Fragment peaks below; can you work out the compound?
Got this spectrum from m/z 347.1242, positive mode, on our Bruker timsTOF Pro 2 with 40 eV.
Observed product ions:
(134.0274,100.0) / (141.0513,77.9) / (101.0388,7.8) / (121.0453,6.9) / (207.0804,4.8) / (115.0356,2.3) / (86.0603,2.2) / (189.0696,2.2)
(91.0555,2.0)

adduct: [M+H]+
precursor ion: C15H21F2N2O3S+
fragments: 141.0513 C8H7F2+; 134.0274 C4H8NO2S+; 121.0453 C8H6F+; 101.0388 C8H5+
formula: C15H20F2N2O3S
smiles: CC(c1ccc(F)c(F)c1)N(C)C(=O)CCN1CCCS1(=O)=O
